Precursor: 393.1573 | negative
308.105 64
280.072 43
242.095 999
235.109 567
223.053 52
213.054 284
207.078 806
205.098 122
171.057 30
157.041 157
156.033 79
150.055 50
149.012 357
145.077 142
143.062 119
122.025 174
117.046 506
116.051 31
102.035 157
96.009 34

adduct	[M-H]-
neutral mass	394.1641
formula	C21H22N4O4
fragments	242.095 C13H12N3O2-, 235.109 C12H15N2O3-, 207.078 C10H11N2O3-, 157.041 C9H5N2O-, 145.077 C9H9N2-, 122.025 C6H4NO2-, 117.046 C7H5N2-, 102.035 C7H4N-
smiles	CCN(CC(=O)Nc1ccc2c(c1)OCCO2)C(=O)CNc1ccc(C#N)cc1
instrument	Bruker timsTOF Pro 2
collision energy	40 eV
ccs	200.7
